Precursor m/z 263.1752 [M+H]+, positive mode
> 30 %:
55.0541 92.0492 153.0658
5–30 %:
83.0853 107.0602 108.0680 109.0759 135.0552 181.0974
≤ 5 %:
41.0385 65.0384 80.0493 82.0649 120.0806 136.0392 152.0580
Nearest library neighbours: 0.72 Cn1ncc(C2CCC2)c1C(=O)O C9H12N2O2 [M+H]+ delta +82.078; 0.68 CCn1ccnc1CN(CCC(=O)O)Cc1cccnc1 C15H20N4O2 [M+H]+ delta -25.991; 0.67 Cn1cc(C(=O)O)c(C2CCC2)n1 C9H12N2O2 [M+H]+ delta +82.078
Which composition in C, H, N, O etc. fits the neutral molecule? C15H22N2O2
MS2 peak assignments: 153.0658 C7H9N2O2+; 92.0492 C6H6N+; 55.0541 C4H7+
Canonical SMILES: CCOC(=O)c1ccc(NC2CCCCC2)c(N)c1
What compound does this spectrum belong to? Ferrostatin-1
Instrument: Orbitrap ID-X
Which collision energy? NCE 60%
